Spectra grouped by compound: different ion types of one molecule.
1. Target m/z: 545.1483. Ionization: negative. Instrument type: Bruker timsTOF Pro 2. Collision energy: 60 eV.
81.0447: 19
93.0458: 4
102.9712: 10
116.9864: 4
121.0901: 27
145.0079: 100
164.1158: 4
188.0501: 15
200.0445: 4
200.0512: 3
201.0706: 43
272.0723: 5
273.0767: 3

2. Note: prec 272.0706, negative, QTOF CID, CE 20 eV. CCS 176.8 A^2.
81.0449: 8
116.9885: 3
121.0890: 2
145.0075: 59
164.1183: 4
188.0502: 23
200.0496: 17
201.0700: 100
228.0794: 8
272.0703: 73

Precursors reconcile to 273.0778 from 545.1483 as [2M-H]-, 273.0779 from 272.0706 as [M-H]-.
1. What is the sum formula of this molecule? C10H15N3O4S
2. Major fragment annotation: from the [2M-H]- precursor, 188.0501 C6H10N3O2S-, 145.0079 C4H5N2O2S-, 81.0447 C4H5N2-
3. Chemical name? 1-(N-ethyl-1-methyl-1H-pyrazole-4-sulfonamido)cyclopropane-1-carboxylic acid
4. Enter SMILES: CCN(C1(C(=O)O)CC1)S(=O)(=O)c1cnn(C)c1
